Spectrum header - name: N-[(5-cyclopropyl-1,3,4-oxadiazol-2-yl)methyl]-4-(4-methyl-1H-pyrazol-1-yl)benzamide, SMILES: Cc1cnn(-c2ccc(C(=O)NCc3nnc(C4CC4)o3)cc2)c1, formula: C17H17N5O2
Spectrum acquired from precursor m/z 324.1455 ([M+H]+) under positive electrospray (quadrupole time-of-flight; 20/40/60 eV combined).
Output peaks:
90.034 3 C6H4N+
103.055 4
128.062 3
129.053 2
130.066 9
142.053 9 C9H6N2+
156.069 4 C10H8N2+
157.076 14 C10H9N2+
185.071 100 C11H9N2O+
Ion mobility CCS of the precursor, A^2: 186.2
